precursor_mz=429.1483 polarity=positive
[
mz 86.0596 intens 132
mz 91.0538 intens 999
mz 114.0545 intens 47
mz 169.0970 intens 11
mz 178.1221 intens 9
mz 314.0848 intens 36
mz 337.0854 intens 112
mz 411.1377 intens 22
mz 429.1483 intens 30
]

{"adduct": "[M+H]+", "candidate_formulas": "C22H24N2O5S (+1.0 ppm), C21H26ClFO6 (+1.9 ppm), C17H30ClF5S2 (+2.9 ppm); 110 CHNOPSFCl formulas within 5 ppm", "formula": "C22H24N2O5S", "fragments": "337.0854 C15H17N2O5S+; 314.0848 C17H16NO3S+; 114.0545 C5H8NO2+; 91.0538 C7H7+; 86.0596 C4H8NO+", "diagnostic_ions": "91.0538 = benzyl/tropylium", "smiles": "c12ccccc1S(=O)(=O)N(CC)C(C(=O)N1CCOCC1)=C2OCc1ccccc1", "name": "benzyl 2-ethyl-3-(4-morpholinylcarbonyl)-1,1-dioxido-2H-1,2-benzothiazin-4-yl ether", "instrument": "Orbitrap ID-X", "collision_energy": "NCE 15%"}
